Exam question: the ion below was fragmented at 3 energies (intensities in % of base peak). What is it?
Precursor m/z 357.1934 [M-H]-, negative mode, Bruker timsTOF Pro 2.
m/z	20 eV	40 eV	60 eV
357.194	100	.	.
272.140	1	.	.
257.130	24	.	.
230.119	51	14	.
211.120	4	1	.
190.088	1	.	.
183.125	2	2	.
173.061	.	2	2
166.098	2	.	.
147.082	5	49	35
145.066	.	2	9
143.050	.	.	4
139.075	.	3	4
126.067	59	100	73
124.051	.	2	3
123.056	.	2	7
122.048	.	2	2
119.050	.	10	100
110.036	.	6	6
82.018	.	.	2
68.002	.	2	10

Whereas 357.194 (C19H25N4O3-) is the most intense fragment under gentle conditions, 119.050 (C8H7O-) prevails under harsh ones.
- Assign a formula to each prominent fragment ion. 230.119 C14H16NO2-, 147.082 C10H11O-, 126.067 C5H8N3O-, 119.050 C8H7O-
- Write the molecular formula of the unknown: C19H26N4O3
- Connectivity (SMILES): CN(C)Cc1nc(C(C)(C)NC(=O)C2CCCc3c(O)cccc32)no1
